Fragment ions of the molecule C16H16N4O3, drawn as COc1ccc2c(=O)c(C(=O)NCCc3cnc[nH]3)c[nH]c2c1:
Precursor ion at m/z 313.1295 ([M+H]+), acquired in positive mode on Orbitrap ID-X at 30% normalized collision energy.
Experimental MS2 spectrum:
High (30-100%)	112.087 [C5H10N3+]
Mid (5-30%)	95.060 [C5H7N2+],202.050 [C11H8NO3+],220.061,295.119 [C16H15N4O2+],313.129 [C16H17N4O3+]
Low (0-5%)	201.066 [C11H9N2O2+]
